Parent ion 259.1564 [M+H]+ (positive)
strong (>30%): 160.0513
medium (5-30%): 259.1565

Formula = C14H18N4O
Precursor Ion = C14H19N4O+
Name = 2,5-dimethyl-1-{5-methylpyrazolo[1,5-a]pyrimidine-3-carbonyl}pyrrolidine
Smiles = C1(C)CCC(C)N1C(=O)c1cnn2ccc(C)nc12
Instrument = Bruker timsTOF Pro 2
Collision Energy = 20 eV
